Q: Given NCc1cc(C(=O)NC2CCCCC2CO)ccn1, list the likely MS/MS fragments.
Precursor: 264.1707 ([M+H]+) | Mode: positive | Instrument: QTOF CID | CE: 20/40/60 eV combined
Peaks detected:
65.0393 2 "C5H5+"
80.0500 8 "C5H6N+"
92.0500 7 "C6H6N+"
95.0862 6 "C7H11+"
107.0608 4 "C6H7N2+"
108.0447 2 "C6H6NO+"
110.0969 4 "C7H12N+"
120.0448 12 "C7H6NO+"
135.0556 17 "C7H7N2O+"
136.0397 4
152.0821 17 "C7H10N3O+"
153.0708 4
246.1603 4 "C14H20N3O+"
247.1489 2
264.1710 100 "C14H22N3O2+"
CCS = 168.1
